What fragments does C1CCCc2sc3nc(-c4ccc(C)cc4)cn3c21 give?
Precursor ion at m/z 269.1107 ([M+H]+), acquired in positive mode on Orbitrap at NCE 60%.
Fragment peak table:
79.0540	7	C6H7+
105.0697	6
115.0541	2
117.0571	4
117.0697	4
130.0649	3
131.0727	6
157.0758	8
189.0478	4
214.0684	3
226.0558	4	C13H10N2S+
227.0761	6
241.0791	100	C14H13N2S+
242.0993	3
254.0871	2	C15H14N2S+
269.1103	33	C16H17N2S+
